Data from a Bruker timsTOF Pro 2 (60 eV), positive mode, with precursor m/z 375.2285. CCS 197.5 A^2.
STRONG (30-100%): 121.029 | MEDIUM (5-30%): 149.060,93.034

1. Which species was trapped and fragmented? [M+H]+
2. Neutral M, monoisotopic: 374.2206
3. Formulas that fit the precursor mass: C21H30N2O4 (+1.8 ppm), C11H28F2N8O4 (+2.8 ppm), C18H34ClF3O2 (+3.4 ppm), C19H35FN2S2 (-3.6 ppm), C21H31ClN4 (-6.7 ppm); 42 CHNOPSFCl formulas within 10 ppm
4. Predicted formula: C21H30N2O4
5. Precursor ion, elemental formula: C21H31N2O4+
6. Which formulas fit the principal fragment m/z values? 149.060 C9H9O2+; 121.029 C7H5O2+; 93.034 C6H5O+
7. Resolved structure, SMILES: CCOc1ccc(C(=O)N2CCC(NC(=O)CC3(O)CCCC3)CC2)cc1
8. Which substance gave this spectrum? N-[1-(4-ethoxybenzoyl)piperidin-4-yl]-2-(1-hydroxycyclopentyl)acetamide
